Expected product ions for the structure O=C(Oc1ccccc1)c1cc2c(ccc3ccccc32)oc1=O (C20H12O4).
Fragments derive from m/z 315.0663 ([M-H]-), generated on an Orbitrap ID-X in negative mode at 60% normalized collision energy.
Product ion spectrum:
'167.0504': 100
'195.0456': 6
'247.0772': 15
